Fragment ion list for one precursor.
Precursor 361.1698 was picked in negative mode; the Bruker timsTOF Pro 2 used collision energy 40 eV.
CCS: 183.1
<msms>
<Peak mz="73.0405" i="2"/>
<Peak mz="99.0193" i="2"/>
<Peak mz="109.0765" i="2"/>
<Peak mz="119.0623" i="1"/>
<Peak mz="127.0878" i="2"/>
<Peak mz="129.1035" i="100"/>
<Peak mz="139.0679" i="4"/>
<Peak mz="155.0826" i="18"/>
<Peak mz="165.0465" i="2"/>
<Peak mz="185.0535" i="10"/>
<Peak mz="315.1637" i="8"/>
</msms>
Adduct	[M+HCOO]-
Formula	C14H22F2N4O2
Name	N-tert-butyl-2-{2-[1-(difluoromethyl)-3,5-dimethyl-1H-pyrazol-4-yl]acetamido}acetamide
Smiles	C(C)(C)(C)NC(=O)CNC(=O)Cc1c(C)nn(C(F)F)c1C
